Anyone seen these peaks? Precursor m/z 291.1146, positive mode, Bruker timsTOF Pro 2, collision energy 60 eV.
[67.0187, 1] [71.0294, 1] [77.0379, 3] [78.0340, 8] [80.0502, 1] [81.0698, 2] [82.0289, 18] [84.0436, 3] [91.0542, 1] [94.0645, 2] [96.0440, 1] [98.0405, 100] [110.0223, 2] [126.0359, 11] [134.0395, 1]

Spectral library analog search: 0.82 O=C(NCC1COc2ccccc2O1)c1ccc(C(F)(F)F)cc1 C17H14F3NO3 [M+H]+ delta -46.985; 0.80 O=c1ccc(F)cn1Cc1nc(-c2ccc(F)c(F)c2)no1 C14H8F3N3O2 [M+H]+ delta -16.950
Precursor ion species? [M+H]+
Possible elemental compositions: C15H15FN2O3 (+2.3 ppm), C7H19FN4O5S (+4.5 ppm), C10H21F3N2S2 (-8.6 ppm), C13H15ClN6 (+9.1 ppm); 40 CHNOPSFCl formulas within 10 ppm
Formula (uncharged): C15H15FN2O3
Which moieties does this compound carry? amide; benzene ring; aryl fluoride
Give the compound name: N-[2-(cyclopropylmethoxy)-4-fluorophenyl]-3-methyl-1,2-oxazole-5-carboxamide
Structural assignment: Cc1cc(C(=O)Nc2ccc(F)cc2OCC2CC2)on1
